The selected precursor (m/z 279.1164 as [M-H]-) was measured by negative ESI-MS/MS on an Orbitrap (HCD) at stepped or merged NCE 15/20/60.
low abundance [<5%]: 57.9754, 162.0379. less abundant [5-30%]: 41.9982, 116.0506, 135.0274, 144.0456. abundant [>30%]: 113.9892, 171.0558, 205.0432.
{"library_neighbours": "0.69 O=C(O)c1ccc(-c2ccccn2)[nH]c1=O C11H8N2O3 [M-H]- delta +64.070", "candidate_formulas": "C12H22FO4P (-1.1 ppm), C14H20N2O2S (-3.1 ppm), C14H17F5 (-4.9 ppm); 11 CHNOPSFCl formulas within 5 ppm", "formula": "C14H20N2O2S", "fragments": "205.0432 C10H9N2OS-, 116.0506 C8H6N-, 113.9892 C3H2N2OS-", "rdbe": "6", "smiles": "CC(C)(C)OC(=O)NC(Cc1ccccc1)C(N)=S"}
